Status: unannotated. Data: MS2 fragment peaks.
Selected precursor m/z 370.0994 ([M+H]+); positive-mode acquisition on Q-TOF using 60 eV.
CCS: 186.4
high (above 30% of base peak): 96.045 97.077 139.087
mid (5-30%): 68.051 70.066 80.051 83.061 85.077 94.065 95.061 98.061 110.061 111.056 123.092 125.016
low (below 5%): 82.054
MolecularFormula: C16H20ClN3O3S
What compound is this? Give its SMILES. Cc1cc(CN2CCN(S(=O)(=O)c3cc(Cl)ccc3C)CC2)on1
Assigned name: 1-(5-chloro-2-methylbenzenesulfonyl)-4-[(3-methyl-1,2-oxazol-5-yl)methyl]piperazine
